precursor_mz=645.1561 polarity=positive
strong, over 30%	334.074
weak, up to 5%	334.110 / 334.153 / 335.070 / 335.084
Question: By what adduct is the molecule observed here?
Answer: [2M+Na]+
Question: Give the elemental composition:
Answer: C14H17NO5S
Question: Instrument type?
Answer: Bruker timsTOF Pro 2
Question: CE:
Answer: 40 eV
Question: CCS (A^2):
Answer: 281.7
